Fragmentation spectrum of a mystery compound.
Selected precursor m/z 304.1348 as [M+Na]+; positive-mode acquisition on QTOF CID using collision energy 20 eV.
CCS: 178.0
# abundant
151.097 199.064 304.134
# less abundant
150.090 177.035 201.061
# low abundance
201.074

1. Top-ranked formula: C15H23NO2S
2. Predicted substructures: amide, benzene ring
3. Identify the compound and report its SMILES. Cc1cccc(CS(=O)C(C)C(=O)NC(C)(C)C)c1
